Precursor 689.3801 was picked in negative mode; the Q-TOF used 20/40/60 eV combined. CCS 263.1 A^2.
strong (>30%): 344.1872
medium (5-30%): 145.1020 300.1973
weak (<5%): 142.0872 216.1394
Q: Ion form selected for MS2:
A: [2M-H]-
Q: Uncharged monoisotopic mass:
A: 345.1940
Q: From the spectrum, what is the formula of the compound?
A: C20H27NO4
Q: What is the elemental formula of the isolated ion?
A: C40H53N2O8-
Q: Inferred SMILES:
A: O=C(O)c1ccccc1CC1CCN(C(=O)CCC2CCOC2)CC1
